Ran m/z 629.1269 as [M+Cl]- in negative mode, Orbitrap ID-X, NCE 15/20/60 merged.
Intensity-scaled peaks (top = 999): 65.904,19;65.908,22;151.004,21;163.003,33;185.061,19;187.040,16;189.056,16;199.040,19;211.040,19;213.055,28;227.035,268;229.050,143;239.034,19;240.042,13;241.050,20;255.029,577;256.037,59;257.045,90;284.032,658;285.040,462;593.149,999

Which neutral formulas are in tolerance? C21H30F3N8O3PS2 (+0.5 ppm), C22H39ClO12S2 (+0.6 ppm), C27H30O15 (-1.6 ppm), C25H36Cl2F4O5S (-3.6 ppm), C20H38Cl2FN6O3PS2 (+5.0 ppm); 446 CHNOPSFCl formulas within 5 ppm. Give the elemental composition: C27H30O15. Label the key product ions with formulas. 593.149 C27H29O15-; 284.032 C15H8O6-; 255.029 C14H7O5-. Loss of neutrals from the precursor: ClH (hydrogen chloride) to 593.149. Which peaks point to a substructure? 151.004 = flavonoid A-ring RDA ion (1,3A-). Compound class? Phenylpropanoids and polyketides > Flavonoids > Flavonoid glycosides. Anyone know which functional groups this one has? phenol; alcohol; glycoside; benzene ring. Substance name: Nicotiflorin. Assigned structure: c1cc(-c2oc3cc(O)cc(O)c3c(=O)c2OC2OC(COC3OC(C)C(O)C(O)C3O)C(O)C(O)C2O)ccc1O. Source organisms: Ginkgo biloba, Camellia sinensis, Prunus avium, among others.
